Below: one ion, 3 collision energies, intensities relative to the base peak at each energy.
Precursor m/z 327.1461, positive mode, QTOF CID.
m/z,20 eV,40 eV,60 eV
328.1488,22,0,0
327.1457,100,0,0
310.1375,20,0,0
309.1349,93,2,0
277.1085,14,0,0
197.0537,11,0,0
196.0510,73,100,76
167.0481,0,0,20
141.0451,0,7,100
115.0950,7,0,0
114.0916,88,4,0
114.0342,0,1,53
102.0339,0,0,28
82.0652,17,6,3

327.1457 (C17H19N4O3+) is most intense at low collision energy but is overtaken by 141.0451 (C9H5N2+) at high collision energy.
ADDUCT	[M+H]+
FRAGMENTS	309.1349 C17H17N4O2+, 277.1085 C16H13N4O+, 196.0510 C11H6N3O+, 141.0451 C9H5N2+, 114.0916 C6H12NO+, 102.0339 C7H4N+, 82.0652 C5H8N+
FORMULA	C17H18N4O3
NAME	3-{3-[(2S,4S)-2-(hydroxymethyl)-4-methoxypyrrolidine-1-carbonyl]-1H-pyrazol-1-yl}benzonitrile
SMILES	COC1CC(CO)N(C(=O)c2ccn(-c3cccc(C#N)c3)n2)C1
